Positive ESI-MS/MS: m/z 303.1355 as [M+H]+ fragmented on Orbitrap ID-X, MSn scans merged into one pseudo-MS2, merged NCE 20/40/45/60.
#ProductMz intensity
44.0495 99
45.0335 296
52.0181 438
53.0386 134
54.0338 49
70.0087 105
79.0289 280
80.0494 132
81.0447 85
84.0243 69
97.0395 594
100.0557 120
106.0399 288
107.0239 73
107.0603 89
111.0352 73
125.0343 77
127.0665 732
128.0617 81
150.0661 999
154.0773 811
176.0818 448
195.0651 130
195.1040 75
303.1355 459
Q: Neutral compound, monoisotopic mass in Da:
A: 302.1291
Q: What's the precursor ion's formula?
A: C14H16FN6O+
Q: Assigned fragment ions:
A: 176.0818 C9H10N3O+; 154.0773 C7H9FN3+; 150.0661 C7H8N3O+
Q: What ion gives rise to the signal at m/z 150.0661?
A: C7H8N3O+
Q: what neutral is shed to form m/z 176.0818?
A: C5H6FN3
Q: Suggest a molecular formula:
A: C14H15FN6O
Q: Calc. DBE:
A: 10
Q: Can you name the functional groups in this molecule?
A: amide, piperazine, pyrimidine, aryl fluoride
Q: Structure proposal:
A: Cc1ncnc(N2CCN(C(=O)c3cnccn3)CC2)c1F
